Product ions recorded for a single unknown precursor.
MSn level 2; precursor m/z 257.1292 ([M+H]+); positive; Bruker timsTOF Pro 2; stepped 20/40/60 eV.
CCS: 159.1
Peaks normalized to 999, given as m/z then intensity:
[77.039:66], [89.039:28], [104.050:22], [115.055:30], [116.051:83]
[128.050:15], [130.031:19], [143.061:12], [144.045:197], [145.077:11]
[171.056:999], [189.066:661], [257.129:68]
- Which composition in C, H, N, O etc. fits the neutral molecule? C15H16N2O2
- Molecular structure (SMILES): O=C(O)c1cnn(C2CCCC2)c1-c1ccccc1
- Proper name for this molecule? 1-cyclopentyl-5-phenyl-1H-pyrazole-4-carboxylic acid
